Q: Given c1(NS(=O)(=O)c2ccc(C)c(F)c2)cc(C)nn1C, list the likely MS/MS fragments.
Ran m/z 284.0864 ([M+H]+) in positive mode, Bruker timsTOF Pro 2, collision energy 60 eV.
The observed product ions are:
110.0717 (int. 100.0); 83.0604 (int. 30.7); 93.0451 (int. 6.0); 69.0450 (int. 4.3); 66.0339 (int. 3.0); 109.0449 (int. 2.8)
CCS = 162.7
